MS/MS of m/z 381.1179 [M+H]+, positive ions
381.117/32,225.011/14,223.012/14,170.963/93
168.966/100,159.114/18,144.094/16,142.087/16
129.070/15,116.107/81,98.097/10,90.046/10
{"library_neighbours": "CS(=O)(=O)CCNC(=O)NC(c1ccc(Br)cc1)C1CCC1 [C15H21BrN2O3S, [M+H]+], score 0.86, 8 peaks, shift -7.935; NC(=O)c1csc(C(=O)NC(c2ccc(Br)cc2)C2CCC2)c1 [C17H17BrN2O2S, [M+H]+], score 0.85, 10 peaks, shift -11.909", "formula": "C18H25BrN2O2", "fragments": "168.966 C7H6Br+; 159.114 C7H15N2O2+; 144.094 C11H12+; 142.087 C7H12NO2+; 116.107 C6H14NO+", "smiles": "O=C(NC(c1ccc(Br)cc1)C1CCC1)N1CCC(CO)CC1", "instrument": "Bruker timsTOF Pro 2", "collision_energy": "20/40/60 eV combined", "ccs": "187.7"}
